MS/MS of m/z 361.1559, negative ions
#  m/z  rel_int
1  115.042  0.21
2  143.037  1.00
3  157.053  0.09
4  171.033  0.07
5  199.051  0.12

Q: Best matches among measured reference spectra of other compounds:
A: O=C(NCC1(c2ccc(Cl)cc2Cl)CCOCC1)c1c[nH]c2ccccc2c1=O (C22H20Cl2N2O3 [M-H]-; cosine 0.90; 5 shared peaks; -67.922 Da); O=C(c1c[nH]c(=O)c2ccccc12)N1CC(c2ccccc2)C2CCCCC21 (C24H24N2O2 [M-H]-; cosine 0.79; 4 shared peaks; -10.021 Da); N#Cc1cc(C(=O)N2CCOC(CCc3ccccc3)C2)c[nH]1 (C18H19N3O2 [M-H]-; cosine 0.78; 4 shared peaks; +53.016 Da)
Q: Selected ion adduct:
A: [M-H]-
Q: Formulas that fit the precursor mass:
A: C22H22N2O3 (+0.4 ppm), C16H28Cl2N4O (-2.3 ppm), C13H27N6O2PS (-6.1 ppm), C14H27ClN6OS (-6.6 ppm); 75 CHNOPSFCl formulas within 10 ppm
Q: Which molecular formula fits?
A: C22H22N2O3
Q: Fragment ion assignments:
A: 199.051 C11H7N2O2-, 143.037 C9H5NO-, 115.042 C8H5N-
Q: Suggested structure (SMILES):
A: O=C(NCC1(c2ccccc2)CCOCC1)c1c[nH]c2ccccc2c1=O
Q: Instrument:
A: Bruker timsTOF Pro 2
Q: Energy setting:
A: 60 eV
Q: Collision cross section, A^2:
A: 189.7
